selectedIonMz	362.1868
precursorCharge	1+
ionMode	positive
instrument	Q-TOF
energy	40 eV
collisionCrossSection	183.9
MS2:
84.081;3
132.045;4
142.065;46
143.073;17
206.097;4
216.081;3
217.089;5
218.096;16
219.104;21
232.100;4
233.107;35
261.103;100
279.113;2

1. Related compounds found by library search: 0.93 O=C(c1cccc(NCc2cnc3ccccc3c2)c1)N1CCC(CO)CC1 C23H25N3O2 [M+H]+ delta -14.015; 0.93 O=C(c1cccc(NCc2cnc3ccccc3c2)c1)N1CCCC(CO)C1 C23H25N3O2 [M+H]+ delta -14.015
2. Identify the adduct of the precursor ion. [M+H]+
3. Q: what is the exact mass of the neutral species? 361.1790
4. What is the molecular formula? C22H23N3O2
5. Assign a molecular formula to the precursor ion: C22H24N3O2+
6. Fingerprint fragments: 84.081 = tetrahydropyridinium (piperidine type)
7. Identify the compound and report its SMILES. O=C(c1cccc(NCc2cnc3ccccc3c2)c1)N1CCCC(O)C1
